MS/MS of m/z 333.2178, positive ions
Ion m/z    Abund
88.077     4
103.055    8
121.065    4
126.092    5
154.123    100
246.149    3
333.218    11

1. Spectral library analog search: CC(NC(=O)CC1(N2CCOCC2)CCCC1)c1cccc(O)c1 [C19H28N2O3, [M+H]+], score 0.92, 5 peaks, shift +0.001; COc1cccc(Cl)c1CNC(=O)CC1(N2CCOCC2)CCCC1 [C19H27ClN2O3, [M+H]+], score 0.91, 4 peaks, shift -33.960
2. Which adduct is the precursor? [M+H]+
3. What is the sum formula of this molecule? C19H28N2O3
4. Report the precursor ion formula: C19H29N2O3+
5. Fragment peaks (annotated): 154.123 C9H16NO+, 126.092 C7H12NO+, 103.055 C8H7+
6. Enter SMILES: O=C(CC1(N2CCOCC2)CCCC1)NC(CO)c1ccccc1
7. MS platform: Bruker timsTOF Pro 2
8. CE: 20/40/60 eV combined
9. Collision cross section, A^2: 182.0
